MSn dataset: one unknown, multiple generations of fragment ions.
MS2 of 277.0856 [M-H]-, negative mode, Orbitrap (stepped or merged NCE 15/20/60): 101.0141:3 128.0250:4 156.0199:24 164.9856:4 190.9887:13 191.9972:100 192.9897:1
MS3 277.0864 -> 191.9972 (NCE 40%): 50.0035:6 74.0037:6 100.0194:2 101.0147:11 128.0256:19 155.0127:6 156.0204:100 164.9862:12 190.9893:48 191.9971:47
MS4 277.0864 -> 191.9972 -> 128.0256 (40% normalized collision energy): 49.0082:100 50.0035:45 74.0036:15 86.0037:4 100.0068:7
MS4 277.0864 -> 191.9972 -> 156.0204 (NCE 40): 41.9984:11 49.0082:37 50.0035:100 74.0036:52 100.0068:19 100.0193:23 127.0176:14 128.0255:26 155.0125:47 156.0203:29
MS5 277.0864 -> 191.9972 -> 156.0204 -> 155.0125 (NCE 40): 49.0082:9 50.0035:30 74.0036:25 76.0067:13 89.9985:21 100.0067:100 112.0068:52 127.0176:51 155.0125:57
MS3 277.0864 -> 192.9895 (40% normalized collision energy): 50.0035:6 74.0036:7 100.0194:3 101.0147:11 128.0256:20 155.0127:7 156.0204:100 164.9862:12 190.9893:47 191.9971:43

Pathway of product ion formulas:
C13H14ClN4O- -(C5H11N)-> C8H3ClN3O- -(CHClO)-> C7H2N3-
C13H14ClN4O- -(C5H11N)-> C8H3ClN3O- -(ClH)-> C8H2N3O- -(H)-> C8HN3O-
FORMULA	C13H15ClN4O
SMILES	CN(CC1CC1)C(=O)Nc1ccc(Cl)c2cn[nH]c12
